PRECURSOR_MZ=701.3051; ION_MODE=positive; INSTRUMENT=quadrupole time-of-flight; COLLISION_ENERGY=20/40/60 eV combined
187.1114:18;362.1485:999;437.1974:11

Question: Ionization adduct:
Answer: [2M+Na]+
Question: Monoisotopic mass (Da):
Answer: 339.1583
Question: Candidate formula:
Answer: C19H21N3O3
Question: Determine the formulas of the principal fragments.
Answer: 362.1485 C19H21N3NaO3+
Question: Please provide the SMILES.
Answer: c1cc(C(=O)NC(c2oc3ccccc3c2C)C(C)C)nn(C)c1=O
Question: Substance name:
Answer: 1-methyl-N-[2-methyl-1-(3-methyl-1-benzofuran-2-yl)propyl]-6-oxo-1,6-dihydropyridazine-3-carboxamide
